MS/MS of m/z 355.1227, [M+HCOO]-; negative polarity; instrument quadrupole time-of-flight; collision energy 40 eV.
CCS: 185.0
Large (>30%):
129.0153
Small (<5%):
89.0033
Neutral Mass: 310.1241
Formula: C14H16F2N4O2
Smiles: O=C(NCCOc1ccc(F)c(F)c1)NCCn1ccnc1
